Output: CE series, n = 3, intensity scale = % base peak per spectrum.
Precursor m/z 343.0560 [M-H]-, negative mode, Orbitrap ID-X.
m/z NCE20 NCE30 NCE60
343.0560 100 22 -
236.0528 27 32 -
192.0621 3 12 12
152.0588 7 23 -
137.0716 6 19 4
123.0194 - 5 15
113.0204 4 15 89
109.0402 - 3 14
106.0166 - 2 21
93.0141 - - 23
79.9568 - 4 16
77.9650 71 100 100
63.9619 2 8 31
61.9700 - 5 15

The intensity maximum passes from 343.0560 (C14H13F2N2O4S-) at low energy to 77.9650 (NO2S-) at high energy.
Q: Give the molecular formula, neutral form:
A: C14H14F2N2O4S
Q: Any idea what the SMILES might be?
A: N1(CC)C=C(C(=O)OCc2cc(F)cc(F)c2)C(C)=NS1(=O)=O
Q: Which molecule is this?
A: 3,5-DIFLUOROBENZYL 2-ETHYL-5-METHYL-2H-1,2,6-THIADIAZINE-4-CARBOXYLATE 1,1-DIOXIDE
